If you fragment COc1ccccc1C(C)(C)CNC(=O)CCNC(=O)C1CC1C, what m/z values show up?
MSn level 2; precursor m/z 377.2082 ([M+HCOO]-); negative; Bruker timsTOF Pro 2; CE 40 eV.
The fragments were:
strong (>30%): 98.0604 146.0977
medium (5-30%): 164.0268 164.1074 106.0432
Ion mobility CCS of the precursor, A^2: 190.7
